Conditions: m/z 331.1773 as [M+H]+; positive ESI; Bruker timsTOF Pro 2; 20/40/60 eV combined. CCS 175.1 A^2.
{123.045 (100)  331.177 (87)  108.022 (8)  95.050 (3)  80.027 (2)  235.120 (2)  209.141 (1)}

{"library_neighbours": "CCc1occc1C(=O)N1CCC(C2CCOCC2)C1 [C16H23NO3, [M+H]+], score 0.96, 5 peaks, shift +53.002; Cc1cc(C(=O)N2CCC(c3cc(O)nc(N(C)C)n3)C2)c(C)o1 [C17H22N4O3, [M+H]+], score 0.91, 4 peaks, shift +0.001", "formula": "C17H22N4O3", "groups": "amide, pyrrolidine, furan, pyrimidine", "smiles": "CCc1occc1C(=O)N1CCC(c2cc(O)nc(N(C)C)n2)C1"}
